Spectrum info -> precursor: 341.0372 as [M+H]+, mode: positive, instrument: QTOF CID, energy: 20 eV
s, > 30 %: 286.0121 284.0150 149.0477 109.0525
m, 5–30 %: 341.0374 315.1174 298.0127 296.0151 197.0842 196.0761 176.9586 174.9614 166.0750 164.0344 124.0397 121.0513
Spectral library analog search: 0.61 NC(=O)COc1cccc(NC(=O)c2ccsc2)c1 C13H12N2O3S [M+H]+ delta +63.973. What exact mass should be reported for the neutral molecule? 340.0285. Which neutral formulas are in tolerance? C18H10FO4P (-0.4 ppm), C8H15ClF2N2O6S (-2.4 ppm), C8H12ClF3N2O7 (+4.1 ppm), C14H13ClN2O4S (+4.3 ppm), C12H12F4N2OS2 (-8.2 ppm); 134 CHNOPSFCl formulas within 10 ppm. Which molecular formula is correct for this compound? C14H13ClN2O4S. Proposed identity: 2-[3-(4-chlorobenzenesulfonamido)phenoxy]acetamide. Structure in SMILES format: NC(=O)COc1cccc(NS(=O)(=O)c2ccc(Cl)cc2)c1.
